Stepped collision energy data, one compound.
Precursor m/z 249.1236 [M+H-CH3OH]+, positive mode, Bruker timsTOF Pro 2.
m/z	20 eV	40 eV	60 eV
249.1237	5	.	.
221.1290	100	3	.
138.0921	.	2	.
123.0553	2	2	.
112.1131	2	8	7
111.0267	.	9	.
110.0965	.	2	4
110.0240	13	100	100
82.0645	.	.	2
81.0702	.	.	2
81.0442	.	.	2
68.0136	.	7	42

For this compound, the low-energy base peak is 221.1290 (C12H17N2O2+) and the high-energy base peak is 110.0240 (C5H4NO2+).
formula	C14H20N2O4
smiles	COC(=O)C1(N(C)C(=O)c2ncoc2C)CCCCC1
name	methyl 1-(N-methyl-5-methyl-1,3-oxazole-4-amido)cyclohexane-1-carboxylate
